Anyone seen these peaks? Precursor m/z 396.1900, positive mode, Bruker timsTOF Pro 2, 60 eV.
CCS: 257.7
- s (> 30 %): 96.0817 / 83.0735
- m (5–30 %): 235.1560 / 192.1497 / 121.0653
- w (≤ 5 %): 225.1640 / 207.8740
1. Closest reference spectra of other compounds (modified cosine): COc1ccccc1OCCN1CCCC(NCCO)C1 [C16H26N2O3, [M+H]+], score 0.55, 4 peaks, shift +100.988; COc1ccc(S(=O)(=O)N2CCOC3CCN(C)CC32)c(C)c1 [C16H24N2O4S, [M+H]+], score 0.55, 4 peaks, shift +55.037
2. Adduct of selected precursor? [M+Na]+
3. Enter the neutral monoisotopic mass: 373.2002
4. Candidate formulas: C20H27N3O4 (+1.7 ppm), C12H32ClN7O2S (-5.1 ppm), C25H27NO2 (-9.1 ppm); 54 CHNOPSFCl formulas within 10 ppm
5. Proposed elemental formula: C20H27N3O4
6. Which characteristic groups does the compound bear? methoxy; tertiary amine; benzene ring; piperidine
7. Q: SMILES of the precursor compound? n1nc(C2CCCCN2CCOc2ccccc2OC)oc1C1CCCO1
